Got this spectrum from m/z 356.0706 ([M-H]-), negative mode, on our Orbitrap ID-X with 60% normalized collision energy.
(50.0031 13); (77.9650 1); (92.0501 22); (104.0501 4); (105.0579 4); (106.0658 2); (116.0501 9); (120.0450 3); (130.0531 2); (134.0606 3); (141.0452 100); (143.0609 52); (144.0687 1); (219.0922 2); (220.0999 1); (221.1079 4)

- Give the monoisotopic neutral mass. 357.0783
- Molecular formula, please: C17H15N3O4S
- Proposed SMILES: Cc1cc(NS(=O)(=O)c2cnn(-c3ccccc3)c2)cc(C(=O)O)c1
